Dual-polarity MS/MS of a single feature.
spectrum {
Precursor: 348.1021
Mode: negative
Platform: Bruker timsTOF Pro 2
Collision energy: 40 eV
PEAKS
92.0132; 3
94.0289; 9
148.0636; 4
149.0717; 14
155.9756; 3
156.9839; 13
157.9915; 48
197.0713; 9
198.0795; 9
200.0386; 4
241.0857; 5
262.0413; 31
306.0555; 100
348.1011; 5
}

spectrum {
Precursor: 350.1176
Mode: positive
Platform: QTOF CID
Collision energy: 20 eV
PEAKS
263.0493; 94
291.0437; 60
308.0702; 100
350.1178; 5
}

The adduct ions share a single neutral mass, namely 349.1094 from 348.1021 as [M-H]-; 349.1103 from 350.1176 as [M+H]+.
Question: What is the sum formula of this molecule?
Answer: C16H19N3O4S
Question: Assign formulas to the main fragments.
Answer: from the [M+H]+ precursor, 308.0702 C13H14N3O4S+, 291.0437 C13H11N2O4S+, 263.0493 C12H11N2O3S+
Question: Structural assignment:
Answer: CC(C)Oc1ccc(S(=O)(=O)Nc2ccc(CC(N)=O)cc2)cn1
Question: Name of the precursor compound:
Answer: 2-{4-[6-(propan-2-yloxy)pyridine-3-sulfonamido]phenyl}acetamide
